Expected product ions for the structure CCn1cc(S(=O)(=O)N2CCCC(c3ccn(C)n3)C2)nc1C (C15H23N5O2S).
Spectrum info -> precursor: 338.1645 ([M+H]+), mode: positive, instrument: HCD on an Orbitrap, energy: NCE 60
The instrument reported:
strong (>30%): 109.0758 [C6H9N2+] 95.0601 [C5H7N2+] 56.0493 [C3H6N+]
medium (5-30%): 228.0802 [C9H14N3O2S+] 191.0484 164.1182 [C9H14N3+] 149.1073 [C9H13N2+] 135.0915 [C8H11N2+] 121.0758 [C7H9N2+] 111.0915 [C6H11N2+] 97.0758 [C5H9N2+] 96.0680 [C5H8N2+] 83.0601 [C4H7N2+] 70.0649 [C4H8N+] 68.0492 [C4H6N+] 57.0571 [C3H7N+]
